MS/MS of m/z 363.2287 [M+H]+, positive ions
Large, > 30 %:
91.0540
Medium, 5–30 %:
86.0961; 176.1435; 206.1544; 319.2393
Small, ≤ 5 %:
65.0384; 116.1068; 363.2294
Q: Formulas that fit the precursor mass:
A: C21H26N6 (-1.3 ppm), C23H29F3 (-2.0 ppm), C20H30N2O4 (+2.4 ppm), C18H32F2N2OS (+3.0 ppm); 14 CHNOPSFCl formulas within 5 ppm
Q: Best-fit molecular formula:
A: C20H30N2O4
Q: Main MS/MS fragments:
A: 319.2393 C19H31N2O2+; 206.1544 C13H20NO+; 176.1435 C12H18N+; 91.0540 C7H7+; 86.0961 C5H12N+
Q: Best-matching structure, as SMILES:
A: CCCCC(C=O)NC(=O)C(CC(C)C)NC(=O)OCc1ccccc1
Q: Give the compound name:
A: calpeptin
Q: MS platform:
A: Orbitrap ID-X
Q: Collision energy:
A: merged NCE 15/20/60
